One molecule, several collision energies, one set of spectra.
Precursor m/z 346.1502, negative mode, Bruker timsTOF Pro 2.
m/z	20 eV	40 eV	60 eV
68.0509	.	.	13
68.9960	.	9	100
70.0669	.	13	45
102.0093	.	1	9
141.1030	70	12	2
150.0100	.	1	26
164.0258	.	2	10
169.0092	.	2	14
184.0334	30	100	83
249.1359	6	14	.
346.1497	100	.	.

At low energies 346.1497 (C14H19F3N5O2-) dominates the spectrum; 68.9960 (CF3-) does so at high energies.
- Determine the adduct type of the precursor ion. [M-H]-
- Which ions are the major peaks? 249.1359 C12H17N4O2-, 141.1030 C7H13N2O-, 70.0669 C4H8N-, 68.9960 CF3-, 68.0509 C4H6N-
- Formula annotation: C14H20F3N5O2
- Identify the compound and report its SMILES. CC(=O)N1CCCN(C(=O)NC(c2cnn(C)c2)C(F)(F)F)CC1
